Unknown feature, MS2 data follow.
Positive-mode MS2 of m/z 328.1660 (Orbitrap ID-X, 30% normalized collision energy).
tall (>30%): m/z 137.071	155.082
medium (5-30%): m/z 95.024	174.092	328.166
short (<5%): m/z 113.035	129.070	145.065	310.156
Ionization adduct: [M+H]+. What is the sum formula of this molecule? C18H21N3O3. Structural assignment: CC(C)n1ccc(C(=O)N2CC(C(=O)O)C(c3ccccc3)C2)n1.
